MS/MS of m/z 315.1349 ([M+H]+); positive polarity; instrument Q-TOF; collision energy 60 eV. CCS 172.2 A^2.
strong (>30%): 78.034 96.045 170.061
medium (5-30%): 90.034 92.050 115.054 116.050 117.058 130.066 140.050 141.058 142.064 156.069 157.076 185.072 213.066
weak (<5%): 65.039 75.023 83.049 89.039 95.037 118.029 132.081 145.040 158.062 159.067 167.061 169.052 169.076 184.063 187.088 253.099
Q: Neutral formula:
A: C17H18N2O4
Q: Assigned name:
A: 2,2-dimethyl-3-{[3-(pyridin-2-yloxy)phenyl]carbamoyl}propanoic acid
Q: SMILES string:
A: CC(C)(CC(=O)Nc1cccc(Oc2ccccn2)c1)C(=O)O
